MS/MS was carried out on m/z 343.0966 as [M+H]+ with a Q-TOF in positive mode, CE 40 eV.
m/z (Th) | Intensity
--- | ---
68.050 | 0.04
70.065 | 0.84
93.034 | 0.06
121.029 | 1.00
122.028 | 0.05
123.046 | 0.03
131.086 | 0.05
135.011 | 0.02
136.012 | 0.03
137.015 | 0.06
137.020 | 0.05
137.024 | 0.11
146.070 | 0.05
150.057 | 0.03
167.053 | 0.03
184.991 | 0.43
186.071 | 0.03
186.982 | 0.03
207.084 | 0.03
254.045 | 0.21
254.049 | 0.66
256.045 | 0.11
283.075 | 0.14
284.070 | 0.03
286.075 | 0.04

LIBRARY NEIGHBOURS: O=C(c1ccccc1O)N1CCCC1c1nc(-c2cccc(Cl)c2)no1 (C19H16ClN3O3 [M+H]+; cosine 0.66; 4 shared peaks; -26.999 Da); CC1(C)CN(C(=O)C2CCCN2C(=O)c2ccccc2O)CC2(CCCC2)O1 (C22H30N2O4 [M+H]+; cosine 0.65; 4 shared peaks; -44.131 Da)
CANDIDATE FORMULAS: C14H18N2O6S (+2.2 ppm), C12H23O7PS (-2.6 ppm), C13H13F3N6S (+5.5 ppm), C7H18F4N6OS2 (-7.7 ppm); 101 CHNOPSFCl formulas within 10 ppm
FORMULA: C14H18N2O6S
FRAGMENTS: 254.049 C11H12NO4S+; 121.029 C7H5O2+; 70.065 C4H8N+
SMILES: COC(=O)c1cc(S(=O)(=O)N2CCCC2)ccc1OCC(N)=O
NAME: methyl 2-(carbamoylmethoxy)-5-(pyrrolidine-1-sulfonyl)benzoate
